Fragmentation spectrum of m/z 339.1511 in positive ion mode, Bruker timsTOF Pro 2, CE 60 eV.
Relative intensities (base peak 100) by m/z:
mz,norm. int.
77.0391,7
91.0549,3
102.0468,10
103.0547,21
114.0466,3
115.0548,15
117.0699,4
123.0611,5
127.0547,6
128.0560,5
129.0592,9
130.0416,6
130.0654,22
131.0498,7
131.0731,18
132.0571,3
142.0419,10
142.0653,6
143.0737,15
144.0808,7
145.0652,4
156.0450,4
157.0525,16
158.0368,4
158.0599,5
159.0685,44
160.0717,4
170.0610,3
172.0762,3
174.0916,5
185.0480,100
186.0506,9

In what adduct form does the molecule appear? [M+H]+. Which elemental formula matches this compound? C20H19FN2O2. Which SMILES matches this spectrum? COc1ccccc1-c1c[nH]cc1C(=O)NCCc1cccc(F)c1. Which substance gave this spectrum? N-[2-(3-fluorophenyl)ethyl]-4-(2-methoxyphenyl)-1H-pyrrole-3-carboxamide.
